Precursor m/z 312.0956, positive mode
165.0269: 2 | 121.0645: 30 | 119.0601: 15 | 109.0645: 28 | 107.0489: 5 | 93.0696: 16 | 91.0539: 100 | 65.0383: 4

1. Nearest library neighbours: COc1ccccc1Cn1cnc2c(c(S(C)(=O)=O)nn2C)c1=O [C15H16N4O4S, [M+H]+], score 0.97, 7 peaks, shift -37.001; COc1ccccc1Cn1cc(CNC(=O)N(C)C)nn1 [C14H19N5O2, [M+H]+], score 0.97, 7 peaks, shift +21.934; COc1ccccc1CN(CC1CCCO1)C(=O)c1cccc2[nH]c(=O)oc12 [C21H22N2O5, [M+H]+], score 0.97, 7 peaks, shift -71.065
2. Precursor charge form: [M+H]+
3. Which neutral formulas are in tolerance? C14H12F3N3O2 (+0.5 ppm), C13H23Cl2NOS (+1.9 ppm), C10H19FN3O3PS (+4.6 ppm); 27 CHNOPSFCl formulas within 5 ppm
4. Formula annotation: C14H12F3N3O2
5. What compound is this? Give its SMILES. COc1ccccc1CNC(=O)c1nccc(C(F)(F)F)n1
6. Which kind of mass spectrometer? Orbitrap ID-X
7. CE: 60% (normalized)
